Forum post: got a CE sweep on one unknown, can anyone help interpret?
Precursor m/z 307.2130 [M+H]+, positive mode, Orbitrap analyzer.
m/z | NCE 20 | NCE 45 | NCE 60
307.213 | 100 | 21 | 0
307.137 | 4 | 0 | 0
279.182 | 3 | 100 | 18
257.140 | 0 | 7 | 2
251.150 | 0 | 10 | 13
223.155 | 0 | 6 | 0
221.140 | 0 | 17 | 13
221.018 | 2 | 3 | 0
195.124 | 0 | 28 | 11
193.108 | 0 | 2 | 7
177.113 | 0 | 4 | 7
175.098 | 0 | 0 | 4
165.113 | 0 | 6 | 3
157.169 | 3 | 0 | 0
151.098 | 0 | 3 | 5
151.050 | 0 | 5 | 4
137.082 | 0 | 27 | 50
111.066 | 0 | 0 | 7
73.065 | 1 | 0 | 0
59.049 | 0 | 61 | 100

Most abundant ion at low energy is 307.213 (C16H27N4O2+); at high energy it is 59.049 (C3H7O+).
Question: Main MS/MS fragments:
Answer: 279.182 C14H23N4O2+; 251.150 C12H19N4O2+; 221.140 C11H17N4O+; 195.124 C9H15N4O+; 137.082 C6H9N4+; 59.049 C3H7O+
Question: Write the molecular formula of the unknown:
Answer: C16H26N4O2
Question: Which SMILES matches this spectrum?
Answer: COCCn1c(C2CCC2)nnc1N1CCOC2(CCC2)C1
